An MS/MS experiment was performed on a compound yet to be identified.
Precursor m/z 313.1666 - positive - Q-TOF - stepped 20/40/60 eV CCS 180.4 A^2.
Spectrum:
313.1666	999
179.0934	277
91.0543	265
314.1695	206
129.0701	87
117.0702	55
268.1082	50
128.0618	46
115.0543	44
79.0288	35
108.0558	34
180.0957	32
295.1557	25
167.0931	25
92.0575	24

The [M+H]+ assignment implies a neutral mass of 313.1666 - 1.0073 = 312.1593 Da.
Mass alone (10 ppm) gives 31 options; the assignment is C17H20N4O2, error +2.2 ppm, RDBE 10.
Formulas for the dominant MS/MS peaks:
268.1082 C15H14N3O2+, loss of dimethylamine or ethylamine (C2H7N)
179.0934 C8H11N4O+, loss of C9H10O
129.0701 C10H9+, loss of C7H12N4O2
117.0702 C9H9+, loss of C8H12N4O2
91.0543 C7H7+, loss of C10H14N4O2
Fragmentation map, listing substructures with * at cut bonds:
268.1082 *C(=O)c1ccc(N2CC(CO)(c3ccccc3)C2)nn1
Answer: C17H20N4O2, CCNC(=O)c1ccc(N2CC(CO)(c3ccccc3)C2)nn1
